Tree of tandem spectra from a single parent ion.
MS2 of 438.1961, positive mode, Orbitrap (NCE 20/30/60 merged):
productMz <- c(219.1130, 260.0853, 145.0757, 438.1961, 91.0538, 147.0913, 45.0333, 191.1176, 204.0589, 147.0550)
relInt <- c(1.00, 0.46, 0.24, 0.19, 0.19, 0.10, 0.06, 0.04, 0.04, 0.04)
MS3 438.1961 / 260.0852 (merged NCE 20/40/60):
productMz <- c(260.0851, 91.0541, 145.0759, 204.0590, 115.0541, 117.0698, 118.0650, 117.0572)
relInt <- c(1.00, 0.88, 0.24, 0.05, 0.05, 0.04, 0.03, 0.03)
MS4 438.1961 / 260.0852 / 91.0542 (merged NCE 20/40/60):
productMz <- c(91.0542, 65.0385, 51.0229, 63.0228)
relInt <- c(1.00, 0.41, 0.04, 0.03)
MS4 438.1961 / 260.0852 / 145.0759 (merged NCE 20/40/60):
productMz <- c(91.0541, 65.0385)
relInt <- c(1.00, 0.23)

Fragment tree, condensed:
C23H28N5O2S+, minus C10H14N2O gives C13H14N3OS+, minus C6H7N3OS gives C7H7+
C23H28N5O2S+, minus C10H14N2O gives C13H14N3OS+, minus C4H5NOS gives C9H9N2+
1. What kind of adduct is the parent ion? [M+H]+
2. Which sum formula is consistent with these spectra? C23H27N5O2S
3. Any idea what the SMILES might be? CCn1c(Cc2ccccc2)nnc1SCC(=O)Nc1ccccc1N1CCOCC1
